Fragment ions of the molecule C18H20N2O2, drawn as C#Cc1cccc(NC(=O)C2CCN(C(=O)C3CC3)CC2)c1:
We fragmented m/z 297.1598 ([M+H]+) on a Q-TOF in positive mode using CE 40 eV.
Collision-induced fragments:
m/z 69.034, intensità 14 C4H5O+ | m/z 82.065, intensità 3 C5H8N+ | m/z 84.081, intensità 53 C5H10N+ | m/z 94.065, intensità 8 C6H8N+ | m/z 110.059, intensità 2 C6H8NO+ | m/z 112.076, intensità 100 C6H10NO+ | m/z 152.108, intensità 3 C9H14NO+ | m/z 168.081, intensità 3 C12H10N+
Collision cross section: 176.4
